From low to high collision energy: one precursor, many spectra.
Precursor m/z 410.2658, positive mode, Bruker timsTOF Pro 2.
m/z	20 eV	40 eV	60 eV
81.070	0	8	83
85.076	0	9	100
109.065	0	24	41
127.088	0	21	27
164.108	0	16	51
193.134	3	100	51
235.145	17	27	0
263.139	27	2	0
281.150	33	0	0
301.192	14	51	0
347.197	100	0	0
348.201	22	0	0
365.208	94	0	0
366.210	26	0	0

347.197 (C19H27N2O4+) rules the low-energy spectrum, and 85.076 (C4H9N2+) rules the high-energy one.
Ionized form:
[M+H]+
Identify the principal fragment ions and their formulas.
365.208 C19H29N2O5+; 347.197 C19H27N2O4+; 301.192 C18H25N2O2+; 281.150 C14H21N2O4+; 263.139 C14H19N2O3+; 235.145 C13H19N2O2+; 193.134 C11H17N2O+; 164.108 C10H14NO+
Suggest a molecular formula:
C21H35N3O5
Give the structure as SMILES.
CN(C)C(=O)C1CN(C(=O)CC2(O)CCCC2)CCN1C(=O)CC1(O)CCCC1
